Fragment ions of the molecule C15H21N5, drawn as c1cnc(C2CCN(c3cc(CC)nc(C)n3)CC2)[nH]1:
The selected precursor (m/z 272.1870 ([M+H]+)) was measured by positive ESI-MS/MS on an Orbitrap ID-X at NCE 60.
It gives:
strong, >30%: 138.102 [C7H12N3+] / 135.091 [C8H11N2+]
medium, 5-30%: 150.102 [C8H12N3+] / 121.076 [C7H9N2+] / 120.068 [C7H8N2+] / 109.076 [C6H9N2+] / 107.060 [C6H7N2+] / 81.044 [C4H5N2+]
